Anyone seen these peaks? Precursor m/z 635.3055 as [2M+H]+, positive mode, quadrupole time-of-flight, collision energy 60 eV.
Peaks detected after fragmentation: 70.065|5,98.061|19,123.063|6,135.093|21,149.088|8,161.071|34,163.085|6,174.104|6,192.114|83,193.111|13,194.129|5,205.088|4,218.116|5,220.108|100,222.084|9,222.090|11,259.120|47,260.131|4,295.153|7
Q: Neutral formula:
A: C15H19N5O3
Q: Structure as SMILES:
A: Cc1c(C2C(C(=O)NCc3ccno3)CC(=O)N2C)cnn1C
